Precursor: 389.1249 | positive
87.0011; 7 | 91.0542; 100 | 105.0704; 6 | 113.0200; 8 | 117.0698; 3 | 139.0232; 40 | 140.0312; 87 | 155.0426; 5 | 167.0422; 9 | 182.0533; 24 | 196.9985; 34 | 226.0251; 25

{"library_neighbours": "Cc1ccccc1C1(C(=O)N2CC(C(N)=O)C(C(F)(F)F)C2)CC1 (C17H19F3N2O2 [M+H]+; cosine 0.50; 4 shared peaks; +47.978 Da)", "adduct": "[M+H]+", "neutral_mass": "388.1169", "formula": "C19H18F2N4OS", "diagnostic_ions": "91.0542 = benzyl/tropylium", "groups": "amide, thioether, benzene ring, aryl fluoride", "smiles": "O=C(CSc1n[nH]c(-c2cc(F)cc(F)c2)n1)NCCCc1ccccc1", "instrument": "Bruker timsTOF Pro 2", "collision_energy": "60 eV", "ccs": "192.0"}
